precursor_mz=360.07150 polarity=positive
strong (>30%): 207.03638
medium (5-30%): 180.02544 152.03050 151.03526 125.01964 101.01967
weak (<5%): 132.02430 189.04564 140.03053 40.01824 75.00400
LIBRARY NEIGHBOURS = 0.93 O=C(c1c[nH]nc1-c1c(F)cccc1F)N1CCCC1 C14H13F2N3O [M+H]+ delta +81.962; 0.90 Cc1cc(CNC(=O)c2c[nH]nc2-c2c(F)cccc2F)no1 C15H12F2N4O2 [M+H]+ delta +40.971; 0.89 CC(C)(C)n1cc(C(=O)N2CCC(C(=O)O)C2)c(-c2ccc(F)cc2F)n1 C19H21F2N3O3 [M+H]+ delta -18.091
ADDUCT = [M+H-H2O]+
FORMULA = C18H14ClF2N3O2
SMILES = O=C(NCC(O)c1cccc(Cl)c1)c1cn[nH]c1-c1c(F)cccc1F
INSTRUMENT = Orbitrap ID-X, MSn scans merged into one pseudo-MS2
COLLISION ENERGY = NCE 20/30/40/60 merged
